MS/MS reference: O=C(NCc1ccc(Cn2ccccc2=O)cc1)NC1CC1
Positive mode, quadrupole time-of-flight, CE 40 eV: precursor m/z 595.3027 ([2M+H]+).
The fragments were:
91.0552[7] = C7H7+
203.1193[100] = C12H15N2O+
215.1184[12] = C13H15N2O+
